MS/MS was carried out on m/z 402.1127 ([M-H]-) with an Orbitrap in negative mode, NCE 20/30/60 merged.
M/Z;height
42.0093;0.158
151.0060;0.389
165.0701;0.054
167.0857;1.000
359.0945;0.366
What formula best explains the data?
C22H18ClN5O
What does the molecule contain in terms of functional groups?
amide, benzene ring, aryl chloride
Structural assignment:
O=C(NCc1nnnn1-c1ccc(Cl)cc1)C(c1ccccc1)c1ccccc1
